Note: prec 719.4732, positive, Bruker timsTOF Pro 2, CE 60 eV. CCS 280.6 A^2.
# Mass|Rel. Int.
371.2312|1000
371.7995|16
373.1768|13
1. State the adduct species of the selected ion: [2M+Na]+
2. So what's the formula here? C20H32N2O3
3. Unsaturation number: 6
